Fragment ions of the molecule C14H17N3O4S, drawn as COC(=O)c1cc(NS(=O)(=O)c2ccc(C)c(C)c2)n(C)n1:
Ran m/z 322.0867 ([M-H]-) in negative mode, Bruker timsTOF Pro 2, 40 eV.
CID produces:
105.0700 16
110.0247 3
121.0656 7
153.0541 34
154.0619 17
169.0328 100
198.1039 2
258.1239 3
322.0857 56
Ion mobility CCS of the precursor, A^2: 188.8
